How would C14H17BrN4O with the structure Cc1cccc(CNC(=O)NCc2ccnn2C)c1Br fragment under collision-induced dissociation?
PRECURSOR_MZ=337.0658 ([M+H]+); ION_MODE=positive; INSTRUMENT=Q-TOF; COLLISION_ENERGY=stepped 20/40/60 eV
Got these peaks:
337.0665 100
95.0616 67
138.0671 60
182.9811 39
83.0617 27
104.0630 5
265.0348 4
200.0079 4
103.0551 2
277.0344 2
